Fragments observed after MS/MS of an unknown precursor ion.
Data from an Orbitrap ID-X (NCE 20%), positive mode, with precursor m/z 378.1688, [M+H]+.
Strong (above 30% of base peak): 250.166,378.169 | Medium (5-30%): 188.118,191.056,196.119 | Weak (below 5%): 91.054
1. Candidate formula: C18H24ClN5O2
2. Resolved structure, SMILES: CC(C)NC(=O)c1nnc(N2CCC(Oc3ccccc3Cl)CC2)n1C
